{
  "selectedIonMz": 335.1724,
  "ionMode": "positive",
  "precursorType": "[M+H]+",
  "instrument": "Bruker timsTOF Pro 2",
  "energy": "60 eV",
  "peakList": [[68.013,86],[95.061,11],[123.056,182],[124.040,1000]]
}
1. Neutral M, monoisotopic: 334.1641
2. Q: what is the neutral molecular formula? C16H22N4O4
3. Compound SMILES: CCc1ocnc1C(=O)NCC(CC)NC(=O)c1ncoc1CC
